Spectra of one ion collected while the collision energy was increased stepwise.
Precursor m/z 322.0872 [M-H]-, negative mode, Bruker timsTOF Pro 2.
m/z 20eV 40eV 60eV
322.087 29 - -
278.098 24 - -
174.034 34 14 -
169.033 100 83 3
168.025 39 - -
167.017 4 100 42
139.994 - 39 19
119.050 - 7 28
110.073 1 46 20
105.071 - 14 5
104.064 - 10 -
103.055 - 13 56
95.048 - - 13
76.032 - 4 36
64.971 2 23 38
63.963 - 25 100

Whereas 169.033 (C8H9O2S-) is the most intense fragment under gentle conditions, 63.963 (O2S-) prevails under harsh ones.
Q: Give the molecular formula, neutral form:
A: C14H17N3O4S
Q: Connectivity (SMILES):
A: CCc1ccc(S(=O)(=O)N(C)c2cnn(C)c2)cc1C(=O)O
